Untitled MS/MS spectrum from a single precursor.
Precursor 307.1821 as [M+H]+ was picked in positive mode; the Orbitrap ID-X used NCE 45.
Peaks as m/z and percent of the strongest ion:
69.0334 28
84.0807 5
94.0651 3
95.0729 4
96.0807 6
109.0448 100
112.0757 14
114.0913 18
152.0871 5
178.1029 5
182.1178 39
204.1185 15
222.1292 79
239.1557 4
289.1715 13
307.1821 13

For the [M+H]+ case the neutral comes to 307.1821 - 1.0073 = 306.1748 Da.
Formula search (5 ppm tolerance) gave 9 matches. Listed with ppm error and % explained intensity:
C10H23FN8S -0.7 ppm, 36%
C17H23FN2O2 +1.5 ppm, 100%
C14H24F2N2O3 -2.2 ppm, 35%
C7H21F3N8O2 +2.8 ppm, 22%
C12H24ClFN6 +4.3 ppm, 30%
The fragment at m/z 222.1292 argues against C10H23FN8S, since only C17H23FN2O2 gives a fit, namely C13H17FNO+.
The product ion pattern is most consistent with C17H23FN2O2 (mass error +1.5 ppm, RDBE 7).
Reading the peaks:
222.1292 C13H17FNO+, loss of C4H7NO
204.1185 C13H15FN+, loss of C4H9NO2
182.1178 C10H16NO2+, loss of C7H8FN
114.0913 C6H12NO+, loss of C11H12FNO
112.0757 C6H10NO+, loss of C11H14FNO
109.0448 C7H6F+, loss of C10H18N2O2; fluorobenzyl
69.0334 C4H5O+, loss of C13H19FN2O
Result: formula C17H23FN2O2, SMILES O=C(NC1CN(Cc2cccc(F)c2)CCC1CO)C1CC1
